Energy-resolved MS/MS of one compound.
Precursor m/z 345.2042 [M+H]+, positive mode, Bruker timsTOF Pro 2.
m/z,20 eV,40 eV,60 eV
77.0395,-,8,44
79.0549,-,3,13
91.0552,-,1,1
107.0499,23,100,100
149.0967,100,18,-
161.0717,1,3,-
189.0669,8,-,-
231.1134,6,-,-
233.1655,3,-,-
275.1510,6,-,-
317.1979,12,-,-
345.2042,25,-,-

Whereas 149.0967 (C10H13O+) is the most intense fragment under gentle conditions, 107.0499 (C7H7O+) prevails under harsh ones.
Identify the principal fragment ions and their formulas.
149.0967 C10H13O+, 107.0499 C7H7O+, 79.0549 C6H7+, 77.0395 C6H5+
Which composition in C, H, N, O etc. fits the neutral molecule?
C17H24N6O2
Structure, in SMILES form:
CC(C)Oc1cccc(CN2CCN(C(=O)Cn3cnnn3)CC2)c1
Compound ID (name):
1-(4-{[3-(propan-2-yloxy)phenyl]methyl}piperazin-1-yl)-2-(1H-1,2,3,4-tetrazol-1-yl)ethan-1-one
